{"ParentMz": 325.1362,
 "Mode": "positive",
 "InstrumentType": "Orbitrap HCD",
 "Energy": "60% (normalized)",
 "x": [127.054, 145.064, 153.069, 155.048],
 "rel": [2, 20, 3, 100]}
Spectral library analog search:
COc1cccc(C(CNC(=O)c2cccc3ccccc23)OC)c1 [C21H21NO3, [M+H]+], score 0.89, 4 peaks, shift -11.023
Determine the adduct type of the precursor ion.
[M+H]+
Empirical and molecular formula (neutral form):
C19H20N2OS
Equivalents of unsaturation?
11
Which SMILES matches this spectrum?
CN(C)C(CNC(=O)c1cccc2ccccc12)c1cccs1
